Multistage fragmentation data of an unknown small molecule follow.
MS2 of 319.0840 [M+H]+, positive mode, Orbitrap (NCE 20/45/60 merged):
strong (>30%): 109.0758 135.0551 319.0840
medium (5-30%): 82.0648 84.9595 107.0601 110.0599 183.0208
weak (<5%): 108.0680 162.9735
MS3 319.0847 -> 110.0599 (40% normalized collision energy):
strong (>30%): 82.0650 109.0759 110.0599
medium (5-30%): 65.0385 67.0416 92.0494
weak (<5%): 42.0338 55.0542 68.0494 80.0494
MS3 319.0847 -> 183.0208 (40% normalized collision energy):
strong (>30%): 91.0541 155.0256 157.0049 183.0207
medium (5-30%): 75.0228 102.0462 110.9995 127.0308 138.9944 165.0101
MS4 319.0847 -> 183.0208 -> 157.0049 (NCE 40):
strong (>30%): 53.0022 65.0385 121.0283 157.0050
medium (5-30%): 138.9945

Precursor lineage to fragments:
C16H16ClN2O3+ -(C7H8N2O)-> C9H8ClO2+ -(C2H2)-> C7H6ClO2+
FORMULA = C16H15ClN2O3
SMILES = Cc1ccncc1NC(=O)Cc1cc(Cl)c2c(c1)OCCO2
